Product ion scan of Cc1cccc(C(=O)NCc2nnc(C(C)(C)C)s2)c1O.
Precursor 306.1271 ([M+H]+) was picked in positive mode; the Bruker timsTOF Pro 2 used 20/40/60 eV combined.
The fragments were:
77.040 12 C6H5+
79.056 7 C6H7+
87.002 8 C2H3N2S+
107.050 7 C7H7O+
135.045 69 C8H7O2+
143.065 33 C6H11N2S+
172.091 100 C7H14N3S+
306.128 29 C15H20N3O2S+
CCS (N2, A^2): 176.0
